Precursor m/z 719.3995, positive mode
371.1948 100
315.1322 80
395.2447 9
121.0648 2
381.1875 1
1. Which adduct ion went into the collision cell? [2M+Na]+
2. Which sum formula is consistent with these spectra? C19H28N2O4
3. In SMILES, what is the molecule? COc1ccc(CNC(=O)N2CCC(C(=O)OC(C)(C)C)CC2)cc1
4. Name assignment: tert-butyl 1-{[(4-methoxyphenyl)methyl]carbamoyl}piperidine-4-carboxylate
5. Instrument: Bruker timsTOF Pro 2
6. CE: stepped 20/40/60 eV
7. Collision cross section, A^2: 267.4
